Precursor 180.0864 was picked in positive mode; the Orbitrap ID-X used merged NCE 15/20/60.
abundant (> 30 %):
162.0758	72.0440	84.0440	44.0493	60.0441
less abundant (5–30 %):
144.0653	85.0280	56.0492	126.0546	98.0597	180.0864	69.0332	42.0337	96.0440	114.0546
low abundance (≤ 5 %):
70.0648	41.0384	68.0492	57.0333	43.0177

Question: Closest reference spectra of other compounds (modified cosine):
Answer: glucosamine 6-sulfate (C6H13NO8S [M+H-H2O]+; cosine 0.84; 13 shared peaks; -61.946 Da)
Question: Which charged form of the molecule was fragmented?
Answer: [M+H]+
Question: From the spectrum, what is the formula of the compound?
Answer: C6H13NO5
Question: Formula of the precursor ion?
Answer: C6H14NO5+
Question: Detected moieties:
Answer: aldehyde; alcohol; primary amine
Question: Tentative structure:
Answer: NC(C(O)C=O)C(O)C(O)CO
Question: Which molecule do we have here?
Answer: Kanosamine
